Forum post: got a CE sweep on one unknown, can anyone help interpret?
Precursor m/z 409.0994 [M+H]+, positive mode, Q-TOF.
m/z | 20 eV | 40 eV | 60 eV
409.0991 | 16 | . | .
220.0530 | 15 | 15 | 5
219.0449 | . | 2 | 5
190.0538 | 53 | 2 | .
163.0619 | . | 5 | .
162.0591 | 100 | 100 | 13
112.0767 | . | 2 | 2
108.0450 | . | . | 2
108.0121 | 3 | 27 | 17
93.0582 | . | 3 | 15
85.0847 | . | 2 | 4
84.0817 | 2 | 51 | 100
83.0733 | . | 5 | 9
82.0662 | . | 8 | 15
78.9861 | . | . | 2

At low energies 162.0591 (C6H12NO2S+) dominates the spectrum; 84.0817 (C5H10N+) does so at high energies.
fragments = 220.0530 C12H11ClNO+, 190.0538 C7H12NO3S+, 162.0591 C6H12NO2S+, 108.0121 C2H6NO2S+, 93.0582 C6H7N+, 84.0817 C5H10N+, 82.0662 C5H8N+
formula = C19H21ClN2O4S
smiles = CS(=O)(=O)N1CCC(C(=O)Nc2ccc(Oc3ccccc3Cl)cc2)CC1
